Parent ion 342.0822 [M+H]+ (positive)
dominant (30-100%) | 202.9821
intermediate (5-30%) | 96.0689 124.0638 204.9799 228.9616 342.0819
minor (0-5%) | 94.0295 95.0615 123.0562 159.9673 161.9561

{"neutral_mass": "341.0739", "formula": "C14H20BrN3O2", "fragments": "228.9616 C7H6BrN2O2+; 202.9821 C6H8BrN2O+; 124.0638 C6H8N2O+; 96.0689 C5H8N2+; 95.0615 C5H7N2+", "smiles": "CC(C)C1(CNC(=O)Nc2cc(=O)n(C)cc2Br)CC1", "name": "1-(5-bromo-1-methyl-2-oxo-1,2-dihydropyridin-4-yl)-3-{[1-(propan-2-yl)cyclopropyl]methyl}urea", "instrument": "Bruker timsTOF Pro 2", "collision_energy": "stepped 20/40/60 eV", "ccs": "178.6"}
